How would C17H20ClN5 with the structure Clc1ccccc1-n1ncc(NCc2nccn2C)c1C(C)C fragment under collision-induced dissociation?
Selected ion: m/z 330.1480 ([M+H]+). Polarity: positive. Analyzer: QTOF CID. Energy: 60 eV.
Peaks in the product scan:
TALL [above 30% of base peak] at m/z 95.061 [C5H7N2+].
MEDIUM [5-30%] at m/z 83.061 [C4H7N2+],171.092 [C11H11N2+].
SHORT [below 5%] at m/z 138.012,183.080.
Collision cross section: 176.4
